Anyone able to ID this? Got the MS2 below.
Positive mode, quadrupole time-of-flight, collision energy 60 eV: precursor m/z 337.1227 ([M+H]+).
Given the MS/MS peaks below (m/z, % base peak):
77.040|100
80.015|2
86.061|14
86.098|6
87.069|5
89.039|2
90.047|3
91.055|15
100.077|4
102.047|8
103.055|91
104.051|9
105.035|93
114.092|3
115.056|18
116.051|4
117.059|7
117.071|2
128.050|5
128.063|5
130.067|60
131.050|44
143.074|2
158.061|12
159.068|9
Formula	C16H20N2O4S
Smiles	CCCNC(=O)C(C)S(=O)(=O)Cc1cc(-c2ccccc2)on1
